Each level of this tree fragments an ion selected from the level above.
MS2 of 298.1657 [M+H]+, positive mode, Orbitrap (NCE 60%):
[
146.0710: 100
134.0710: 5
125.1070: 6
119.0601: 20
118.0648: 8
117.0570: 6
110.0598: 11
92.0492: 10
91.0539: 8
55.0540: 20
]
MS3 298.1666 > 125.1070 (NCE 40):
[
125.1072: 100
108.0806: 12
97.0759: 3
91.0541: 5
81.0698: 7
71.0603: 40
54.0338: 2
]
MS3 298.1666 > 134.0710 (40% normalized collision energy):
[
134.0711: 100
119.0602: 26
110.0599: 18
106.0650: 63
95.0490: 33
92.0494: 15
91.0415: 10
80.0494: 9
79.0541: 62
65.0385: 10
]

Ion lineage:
C16H20N5O+ -(C9H7N3O)-> C7H13N2+
C16H20N5O+ -(C9H12N2O)-> C7H8N3+
1. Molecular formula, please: C16H19N5O
2. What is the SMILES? Cc1cnc2c(cnn2Cc2nc(C3CCCCC3)no2)c1
